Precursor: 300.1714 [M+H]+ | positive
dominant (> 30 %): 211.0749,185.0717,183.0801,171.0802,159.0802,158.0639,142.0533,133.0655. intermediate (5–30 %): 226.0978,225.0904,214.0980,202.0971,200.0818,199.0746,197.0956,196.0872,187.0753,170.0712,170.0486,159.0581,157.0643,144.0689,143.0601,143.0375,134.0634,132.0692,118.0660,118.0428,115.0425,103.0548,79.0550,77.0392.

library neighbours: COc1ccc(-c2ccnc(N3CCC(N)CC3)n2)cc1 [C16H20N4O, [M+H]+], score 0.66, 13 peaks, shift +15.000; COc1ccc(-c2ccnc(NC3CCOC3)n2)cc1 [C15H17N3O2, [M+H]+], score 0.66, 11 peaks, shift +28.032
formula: C17H21N3O2
fragments: 226.0978 C13H12N3O+; 185.0717 C11H9N2O+; 144.0689 C9H8N2+; 142.0533 C9H6N2+; 77.0392 C6H5+
diagnostic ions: 77.0392 = phenyl
smiles: C=CCC(CO)CNc1nccc(-c2ccc(OC)cc2)n1
name: 2-({[4-(4-methoxyphenyl)pyrimidin-2-yl]amino}methyl)pent-4-en-1-ol
instrument: Bruker timsTOF Pro 2
collision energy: 60 eV
ccs: 174.7
